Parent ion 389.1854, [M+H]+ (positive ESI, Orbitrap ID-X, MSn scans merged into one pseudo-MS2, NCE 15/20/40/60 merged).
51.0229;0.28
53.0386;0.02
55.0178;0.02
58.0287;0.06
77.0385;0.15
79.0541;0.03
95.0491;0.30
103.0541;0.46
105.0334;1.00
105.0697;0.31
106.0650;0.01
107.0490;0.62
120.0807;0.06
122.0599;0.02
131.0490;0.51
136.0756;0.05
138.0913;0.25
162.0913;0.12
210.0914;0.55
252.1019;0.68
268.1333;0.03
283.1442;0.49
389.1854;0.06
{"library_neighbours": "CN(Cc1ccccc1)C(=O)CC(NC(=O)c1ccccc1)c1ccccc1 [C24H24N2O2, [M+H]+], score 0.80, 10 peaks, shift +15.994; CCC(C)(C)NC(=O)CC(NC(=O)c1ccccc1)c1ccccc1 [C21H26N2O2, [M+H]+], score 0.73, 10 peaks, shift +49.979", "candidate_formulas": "C24H24N2O3 (-1.5 ppm), C16H26ClFN6O2 (-2.2 ppm), C11H23F3N8O4 (-3.4 ppm), C17H30ClN4O2P (-3.5 ppm); 49 CHNOPSFCl formulas within 5 ppm", "formula": "C24H24N2O3", "rdbe": "14", "smiles": "CN(Cc1ccc(O)cc1)C(=O)CC(NC(=O)c1ccccc1)c1ccccc1"}
